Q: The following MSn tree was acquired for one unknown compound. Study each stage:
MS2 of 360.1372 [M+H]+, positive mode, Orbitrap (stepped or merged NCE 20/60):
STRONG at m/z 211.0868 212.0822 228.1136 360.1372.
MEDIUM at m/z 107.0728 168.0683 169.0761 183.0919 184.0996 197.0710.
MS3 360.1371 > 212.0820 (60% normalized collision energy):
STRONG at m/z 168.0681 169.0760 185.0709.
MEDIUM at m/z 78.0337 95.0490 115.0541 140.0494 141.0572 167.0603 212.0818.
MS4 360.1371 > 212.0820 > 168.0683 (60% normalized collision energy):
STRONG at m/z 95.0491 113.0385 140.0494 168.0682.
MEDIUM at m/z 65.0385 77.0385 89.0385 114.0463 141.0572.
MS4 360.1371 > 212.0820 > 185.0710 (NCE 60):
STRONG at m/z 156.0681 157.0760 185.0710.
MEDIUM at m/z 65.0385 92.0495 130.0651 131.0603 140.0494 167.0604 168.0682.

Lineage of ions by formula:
C18H22N3O3S+ -(C6H12O2S)-> C12H10N3O+ -(CH2NO)-> C11H8N2+
C18H22N3O3S+ -(C6H12O2S)-> C12H10N3O+ -(CHN)-> C11H9N2O+
{"formula": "C18H21N3O3S", "smiles": "CN(c1ccccc1)c1ccc(C(=O)NC2CCS(=O)(=O)CC2)cn1"}
